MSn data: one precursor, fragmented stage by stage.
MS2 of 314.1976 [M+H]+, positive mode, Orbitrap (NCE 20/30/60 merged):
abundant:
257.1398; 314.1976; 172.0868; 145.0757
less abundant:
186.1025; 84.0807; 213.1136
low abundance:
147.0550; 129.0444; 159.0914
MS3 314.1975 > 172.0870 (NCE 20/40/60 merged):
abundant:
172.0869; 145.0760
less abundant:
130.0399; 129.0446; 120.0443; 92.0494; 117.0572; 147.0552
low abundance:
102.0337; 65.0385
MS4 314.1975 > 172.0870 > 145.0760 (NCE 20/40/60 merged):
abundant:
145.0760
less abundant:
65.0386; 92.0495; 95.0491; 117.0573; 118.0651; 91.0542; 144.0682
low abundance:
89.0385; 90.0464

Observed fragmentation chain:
C17H24N5O+ -(C7H14N2O)-> C10H10N3+ -(CHN)-> C9H9N2+
From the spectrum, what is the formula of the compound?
C17H23N5O
Top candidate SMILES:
CN1CCN(c2nc3ccccc3nc2N2CCOCC2)CC1
